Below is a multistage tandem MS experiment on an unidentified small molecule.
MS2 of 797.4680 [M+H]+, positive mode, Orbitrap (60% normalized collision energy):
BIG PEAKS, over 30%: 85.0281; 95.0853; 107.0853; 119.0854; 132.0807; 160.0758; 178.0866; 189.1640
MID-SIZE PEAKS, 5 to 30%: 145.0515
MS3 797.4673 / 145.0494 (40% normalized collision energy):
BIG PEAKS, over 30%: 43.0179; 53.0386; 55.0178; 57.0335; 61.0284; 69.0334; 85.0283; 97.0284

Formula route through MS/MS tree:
C42H69O14+, minus C36H60O10 gives C6H9O4+
FORMULA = C42H68O14
CLASS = Prenol lipids / Terpene glycosides
NP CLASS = Terpenoids; Triterpenoids
SMILES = CC1(C)CCC2(C(=O)O)CCC3(C)C(=CCC4C5(C)CCC(OC6OC(CO)C(O)C(O)C6OC6OC(CO)C(O)C(O)C6O)C(C)(CO)C5CCC43C)C2C1
NAME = (3beta,5xi,9xi)-3-{[2-O-(beta-D-Glucopyranosyl)-beta-D-glucopyranosyl]oxy}-23-hydroxyolean-12-en-28-oic acid
REPORTED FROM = Hedera taurica, Hedera helix, Hedera colchica
